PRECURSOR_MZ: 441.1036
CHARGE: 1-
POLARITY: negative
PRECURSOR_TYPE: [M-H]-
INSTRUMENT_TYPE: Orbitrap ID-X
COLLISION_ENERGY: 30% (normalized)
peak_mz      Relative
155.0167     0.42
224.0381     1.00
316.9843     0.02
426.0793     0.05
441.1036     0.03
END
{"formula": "C21H19FN4O4S", "smiles": "CC1(c2ccc(S(C)(=O)=O)cc2)NC(=O)N(Cc2ccn(-c3ccccc3F)n2)C1=O"}
